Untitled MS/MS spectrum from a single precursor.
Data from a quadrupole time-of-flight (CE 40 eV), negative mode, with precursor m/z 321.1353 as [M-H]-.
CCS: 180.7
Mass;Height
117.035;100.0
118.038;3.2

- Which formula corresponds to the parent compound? C18H18N4O2
- Output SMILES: O=C(NCc1nnc(C2CC2)n1C1CC1)c1coc2ccccc12
